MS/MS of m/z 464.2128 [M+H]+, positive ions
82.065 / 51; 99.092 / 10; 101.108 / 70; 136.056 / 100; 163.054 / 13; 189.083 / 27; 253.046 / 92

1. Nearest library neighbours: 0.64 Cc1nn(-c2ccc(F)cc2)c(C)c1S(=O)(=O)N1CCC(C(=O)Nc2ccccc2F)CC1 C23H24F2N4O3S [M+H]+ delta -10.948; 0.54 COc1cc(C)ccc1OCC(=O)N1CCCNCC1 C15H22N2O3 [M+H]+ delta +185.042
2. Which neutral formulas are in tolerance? C22H30FN5O3S (+0.4 ppm), C22H27F6N3O (-0.7 ppm), C19H28F3N5O5 (+2.7 ppm); 88 CHNOPSFCl formulas within 5 ppm
3. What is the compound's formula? C22H30FN5O3S
4. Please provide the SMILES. Cc1nn(-c2ccc(F)cc2)c(C)c1S(=O)(=O)N1CCC(C(=O)N2CCN(C)CC2)CC1
5. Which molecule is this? 1-(1-{[1-(4-FLUOROPHENYL)-3,5-DIMETHYL-1H-PYRAZOL-4-YL]SULFONYL}PIPERIDINE-4-CARBONYL)-4-METHYLPIPERAZINE
6. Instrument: Orbitrap ID-X
7. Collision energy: 60% (normalized)
